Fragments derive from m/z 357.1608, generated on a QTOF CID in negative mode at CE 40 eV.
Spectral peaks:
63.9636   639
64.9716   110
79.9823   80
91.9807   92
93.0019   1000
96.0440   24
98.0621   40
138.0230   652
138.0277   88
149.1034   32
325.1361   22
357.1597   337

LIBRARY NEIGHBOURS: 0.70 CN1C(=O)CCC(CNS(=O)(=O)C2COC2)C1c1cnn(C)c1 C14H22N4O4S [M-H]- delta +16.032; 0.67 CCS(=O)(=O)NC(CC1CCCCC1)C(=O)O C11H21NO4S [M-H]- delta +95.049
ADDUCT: [M-H]-
CANDIDATE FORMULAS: C15H26N4O4S (+1.7 ppm), C16H22N8S (-2.1 ppm), C18H25F3N2S (-2.7 ppm), C10H24F2N8O2S (-8.4 ppm); 65 CHNOPSFCl formulas within 10 ppm
FORMULA: C15H26N4O4S
SMILES: CCN1C(=O)CCC(CNS(=O)(=O)CCOC)C1c1nccn1C
